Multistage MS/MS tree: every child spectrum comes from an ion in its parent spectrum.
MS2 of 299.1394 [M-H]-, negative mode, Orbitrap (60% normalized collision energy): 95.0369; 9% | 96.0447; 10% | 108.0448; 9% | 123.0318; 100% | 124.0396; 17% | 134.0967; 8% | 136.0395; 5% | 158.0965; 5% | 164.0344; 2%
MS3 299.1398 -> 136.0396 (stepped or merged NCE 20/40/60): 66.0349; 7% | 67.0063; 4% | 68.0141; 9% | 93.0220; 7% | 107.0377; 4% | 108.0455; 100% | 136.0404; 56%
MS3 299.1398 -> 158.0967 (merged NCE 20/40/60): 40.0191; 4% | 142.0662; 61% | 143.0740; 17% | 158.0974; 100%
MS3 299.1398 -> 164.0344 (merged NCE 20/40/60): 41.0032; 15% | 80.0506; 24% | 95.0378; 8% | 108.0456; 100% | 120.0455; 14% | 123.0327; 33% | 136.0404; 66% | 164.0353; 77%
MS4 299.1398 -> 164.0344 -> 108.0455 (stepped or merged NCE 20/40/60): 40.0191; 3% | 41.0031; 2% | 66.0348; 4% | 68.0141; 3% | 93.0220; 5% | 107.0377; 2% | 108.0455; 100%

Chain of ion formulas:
C17H19N2O3- -(C10H13NO)-> C7H6NO2-
C17H19N2O3- -(C6H7NO3)-> C11H12N-
C17H19N2O3- -(C9H13N)-> C8H6NO3- -(C2O2)-> C6H6NO-
1. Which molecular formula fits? C17H20N2O3
2. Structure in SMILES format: Cc1[nH]ccc(=O)c1OCC(=O)Nc1ccc(C(C)C)cc1
